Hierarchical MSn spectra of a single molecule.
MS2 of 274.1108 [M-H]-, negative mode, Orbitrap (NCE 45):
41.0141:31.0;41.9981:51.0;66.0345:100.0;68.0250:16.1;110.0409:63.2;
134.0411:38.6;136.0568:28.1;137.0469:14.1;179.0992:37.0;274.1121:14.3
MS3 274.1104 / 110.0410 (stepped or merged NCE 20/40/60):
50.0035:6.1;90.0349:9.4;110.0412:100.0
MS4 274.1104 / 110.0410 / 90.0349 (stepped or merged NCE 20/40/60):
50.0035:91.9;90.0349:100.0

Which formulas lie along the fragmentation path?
C13H13FN5O-, minus C7H8N4O gives C6H5FN-, minus FH gives C6H4N-
From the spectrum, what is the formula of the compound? C13H14FN5O
Proposed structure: O=C(c1cn[nH]n1)N1CCN(c2ccc(F)cc2)CC1
